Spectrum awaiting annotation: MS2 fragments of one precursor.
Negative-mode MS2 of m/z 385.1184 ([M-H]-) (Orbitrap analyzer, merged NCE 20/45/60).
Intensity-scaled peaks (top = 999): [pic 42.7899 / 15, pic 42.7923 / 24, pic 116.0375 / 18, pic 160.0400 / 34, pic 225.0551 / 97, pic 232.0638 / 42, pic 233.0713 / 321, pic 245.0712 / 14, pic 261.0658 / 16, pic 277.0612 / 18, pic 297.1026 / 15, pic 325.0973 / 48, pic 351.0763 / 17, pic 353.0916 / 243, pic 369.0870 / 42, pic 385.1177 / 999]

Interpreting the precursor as [M-H]- gives M = 385.1184 + 1.0073, i.e. 386.1257 Da.
5 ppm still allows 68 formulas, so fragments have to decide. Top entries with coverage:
C17H19N6O3P +0.1 ppm, 92%
C18H19ClN6O2 -0.3 ppm, 94%
C10H21Cl2FN10O -1.1 ppm, 93%
C13H16F2N8O4 -1.5 ppm, 94%
C23H18N2O4 -2.5 ppm, 94%
Rather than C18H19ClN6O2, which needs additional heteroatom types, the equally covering C23H18N2O4 is selected (-2.5 ppm, RDBE 16).
Key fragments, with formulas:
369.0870 C22H13N2O4-, loss of CH4
353.0916 C22H13N2O3-, loss of methanol (CH4O)
325.0973 C21H13N2O2-, loss of C2H4O2
233.0713 C15H9N2O-, loss of C8H8O3
232.0638 C15H8N2O-, loss of C8H9O3
Likely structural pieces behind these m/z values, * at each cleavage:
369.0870 *Oc1ccccc1-n1c(C=Cc2ccc(O)c(O)c2)nc2ccccc2c1=O
353.0916 *c1ccccc1-n1c(C=Cc2ccc(O)c(O)c2)nc2ccccc2c1=O
The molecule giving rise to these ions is c1(C=Cc2nc3ccccc3c(=O)n2-c2ccccc2OC)ccc(O)c(O)c1 (C23H18N2O4).
